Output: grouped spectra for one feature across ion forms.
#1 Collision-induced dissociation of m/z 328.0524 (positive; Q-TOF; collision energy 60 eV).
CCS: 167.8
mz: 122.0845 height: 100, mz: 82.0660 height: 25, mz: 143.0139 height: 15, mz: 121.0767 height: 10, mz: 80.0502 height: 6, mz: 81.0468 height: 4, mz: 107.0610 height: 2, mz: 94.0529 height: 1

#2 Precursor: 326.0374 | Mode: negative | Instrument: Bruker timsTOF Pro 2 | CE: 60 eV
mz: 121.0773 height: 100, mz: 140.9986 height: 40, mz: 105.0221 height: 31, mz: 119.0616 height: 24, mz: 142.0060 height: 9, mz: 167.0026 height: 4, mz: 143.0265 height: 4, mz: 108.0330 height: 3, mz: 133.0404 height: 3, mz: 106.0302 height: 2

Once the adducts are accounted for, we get 327.0451 from 328.0524 as [M+H]+; 327.0447 from 326.0374 as [M-H]-.
formula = C13H14ClN3O3S
fragments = from the [M-H]- precursor, 142.0060 C6H5ClNO-; 121.0773 C7H9N2-; 119.0616 C7H7N2-
smiles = O=S(=O)(Nc1cc(O)ccc1Cl)c1cnc2n1CCCC2
